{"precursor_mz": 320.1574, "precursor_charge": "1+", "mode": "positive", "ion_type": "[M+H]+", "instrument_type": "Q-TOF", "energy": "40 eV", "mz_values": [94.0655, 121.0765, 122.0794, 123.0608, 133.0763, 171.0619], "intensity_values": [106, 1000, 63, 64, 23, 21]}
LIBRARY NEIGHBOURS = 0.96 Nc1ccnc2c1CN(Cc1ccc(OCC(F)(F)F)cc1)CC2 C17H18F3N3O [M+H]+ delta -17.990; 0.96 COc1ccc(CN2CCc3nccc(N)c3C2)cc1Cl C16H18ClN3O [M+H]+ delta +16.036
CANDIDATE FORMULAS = C17H19F2N3O (+1.6 ppm), C11H22ClN7O2 (-7.0 ppm), C12H25F3NO3P (-7.2 ppm); 31 CHNOPSFCl formulas within 10 ppm
FORMULA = C17H19F2N3O
GROUPS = tertiary amine, benzene ring, pyridine
SMILES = Cc1ccc(OC(F)F)c(CN2CCc3nccc(N)c3C2)c1
